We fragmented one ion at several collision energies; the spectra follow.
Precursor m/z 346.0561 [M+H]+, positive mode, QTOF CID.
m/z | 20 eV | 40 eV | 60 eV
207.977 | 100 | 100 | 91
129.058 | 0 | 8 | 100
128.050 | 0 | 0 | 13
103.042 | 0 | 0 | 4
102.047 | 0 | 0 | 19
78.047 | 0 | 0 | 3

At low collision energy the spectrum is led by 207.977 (C9H7BrN+); at high energy, 129.058 (C9H7N+) takes over.
- Can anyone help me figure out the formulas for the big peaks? 207.977 C9H7BrN+; 129.058 C9H7N+; 128.050 C9H6N+
- Elemental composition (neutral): C16H16BrN3O
- SMILES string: N#CC1(C(=O)NCc2cc3cc(Br)ccc3[nH]2)CCCC1
